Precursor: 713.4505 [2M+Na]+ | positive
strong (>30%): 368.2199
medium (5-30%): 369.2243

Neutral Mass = 345.2304
Formula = C21H31NO3
Instrument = Bruker timsTOF Pro 2
Collision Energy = 20 eV
Ccs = 259.3
